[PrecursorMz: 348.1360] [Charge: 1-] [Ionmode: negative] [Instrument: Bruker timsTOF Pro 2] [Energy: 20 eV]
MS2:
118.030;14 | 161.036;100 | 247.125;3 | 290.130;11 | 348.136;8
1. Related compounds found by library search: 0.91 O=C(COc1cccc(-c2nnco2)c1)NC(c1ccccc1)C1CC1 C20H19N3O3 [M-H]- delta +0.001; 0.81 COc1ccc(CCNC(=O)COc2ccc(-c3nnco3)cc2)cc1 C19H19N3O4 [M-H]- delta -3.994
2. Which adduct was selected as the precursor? [M-H]-
3. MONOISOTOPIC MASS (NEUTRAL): 349.1426
4. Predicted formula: C20H19N3O3
5. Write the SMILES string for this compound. O=C(COc1ccc(-c2nnco2)cc1)NC(c1ccccc1)C1CC1
6. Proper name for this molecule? N-[cyclopropyl(phenyl)methyl]-2-[4-(1,3,4-oxadiazol-2-yl)phenoxy]acetamide
